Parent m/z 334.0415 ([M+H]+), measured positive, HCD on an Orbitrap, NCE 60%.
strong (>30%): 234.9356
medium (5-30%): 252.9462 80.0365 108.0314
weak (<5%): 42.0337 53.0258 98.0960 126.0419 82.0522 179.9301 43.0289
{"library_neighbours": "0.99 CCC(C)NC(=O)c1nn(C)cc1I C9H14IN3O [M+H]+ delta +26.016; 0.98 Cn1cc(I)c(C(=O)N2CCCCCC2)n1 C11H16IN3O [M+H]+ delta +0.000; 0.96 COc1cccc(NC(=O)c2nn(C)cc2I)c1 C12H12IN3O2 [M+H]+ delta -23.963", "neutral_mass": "333.0338", "formula": "C11H16IN3O", "fragments": "234.9356 C5H4IN2O+, 108.0314 C5H4N2O+, 80.0365 C4H4N2+, 53.0258 C3H3N+, 42.0337 C2H4N+", "smiles": "CC1CCCN(C(=O)c2nn(C)cc2I)C1", "name": "(4-iodo-1-methyl-1H-pyrazol-3-yl)(3-methylpiperidin-1-yl)methanone"}
